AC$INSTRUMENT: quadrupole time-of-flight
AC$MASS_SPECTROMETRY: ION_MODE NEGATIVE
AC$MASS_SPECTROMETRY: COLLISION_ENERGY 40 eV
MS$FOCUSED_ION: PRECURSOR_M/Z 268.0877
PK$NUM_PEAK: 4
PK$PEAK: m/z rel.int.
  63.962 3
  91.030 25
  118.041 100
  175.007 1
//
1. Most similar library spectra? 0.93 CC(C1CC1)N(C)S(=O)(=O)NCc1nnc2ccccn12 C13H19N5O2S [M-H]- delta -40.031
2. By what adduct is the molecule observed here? [M-H]-
3. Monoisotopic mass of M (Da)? 269.0946
4. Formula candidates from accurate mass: C10H15N5O2S (+1.2 ppm), C9H19NO6S (+6.2 ppm), C10H12FN5O3 (+9.5 ppm), C12H13F2N3O2 (-9.7 ppm); 20 CHNOPSFCl formulas within 10 ppm
5. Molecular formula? C10H15N5O2S
6. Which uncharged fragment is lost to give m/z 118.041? C4H10N2O2S
7. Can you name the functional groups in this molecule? sulfonamide, pyridine
8. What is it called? ethyl(methyl)[({[1,2,4]triazolo[4,3-a]pyridin-3-yl}methyl)sulfamoyl]amine
9. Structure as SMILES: CCN(C)S(=O)(=O)NCc1nnc2ccccn12
